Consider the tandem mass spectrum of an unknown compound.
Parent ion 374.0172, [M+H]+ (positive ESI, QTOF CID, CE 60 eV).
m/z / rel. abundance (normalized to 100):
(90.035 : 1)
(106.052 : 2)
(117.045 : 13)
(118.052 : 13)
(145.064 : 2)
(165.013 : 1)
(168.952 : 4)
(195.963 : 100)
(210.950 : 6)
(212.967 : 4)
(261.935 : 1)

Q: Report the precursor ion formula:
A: C13H17BrN3O3S+
Q: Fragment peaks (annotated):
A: 195.963 C7H5BrN2+, 118.052 C7H6N2+, 117.045 C7H5N2+
Q: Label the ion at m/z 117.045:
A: C7H5N2+
Q: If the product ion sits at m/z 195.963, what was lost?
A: C6H12NO3S
Q: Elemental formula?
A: C13H16BrN3O3S
Q: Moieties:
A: sulfonamide, pyridine, aryl bromide
Q: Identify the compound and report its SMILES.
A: CCOC1(C)CN(S(=O)(=O)c2c[nH]c3ncc(Br)cc23)C1
